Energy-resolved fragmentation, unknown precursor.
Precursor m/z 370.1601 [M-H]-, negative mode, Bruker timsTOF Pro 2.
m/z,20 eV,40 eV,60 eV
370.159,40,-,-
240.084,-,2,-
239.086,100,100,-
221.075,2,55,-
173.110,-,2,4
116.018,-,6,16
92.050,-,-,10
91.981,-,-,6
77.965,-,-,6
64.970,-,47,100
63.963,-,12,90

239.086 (C11H15N2O2S-) is most intense at low collision energy but is overtaken by 64.970 (HO2S-) at high collision energy.
1. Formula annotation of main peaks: 239.086 C11H15N2O2S-; 221.075 C11H13N2OS-; 116.018 C4H6NOS-; 64.970 HO2S-; 63.963 O2S-
2. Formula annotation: C20H25N3O2S
3. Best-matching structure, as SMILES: O=S(=O)(NCC1CCN(c2ccccc2)C1)N1CCc2ccccc2C1
